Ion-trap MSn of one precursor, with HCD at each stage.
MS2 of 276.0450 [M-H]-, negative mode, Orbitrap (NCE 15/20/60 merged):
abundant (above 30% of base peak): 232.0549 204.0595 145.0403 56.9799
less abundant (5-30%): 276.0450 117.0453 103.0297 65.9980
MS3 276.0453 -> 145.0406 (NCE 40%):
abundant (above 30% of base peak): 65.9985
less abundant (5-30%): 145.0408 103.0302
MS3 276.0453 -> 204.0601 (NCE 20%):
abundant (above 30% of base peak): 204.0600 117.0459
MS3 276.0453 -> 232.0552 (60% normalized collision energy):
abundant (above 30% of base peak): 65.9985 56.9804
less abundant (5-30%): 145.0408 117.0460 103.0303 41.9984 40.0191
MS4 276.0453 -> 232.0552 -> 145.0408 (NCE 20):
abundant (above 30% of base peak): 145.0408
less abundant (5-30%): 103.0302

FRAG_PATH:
C12H10N3O3S- -(C2O3)-> C10H10N3S-
C12H10N3O3S- -(CO2)-> C11H10N3OS-
{"formula": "C12H11N3O3S", "smiles": "O=C(O)c1csc(CCNC(=O)c2ccccn2)n1"}
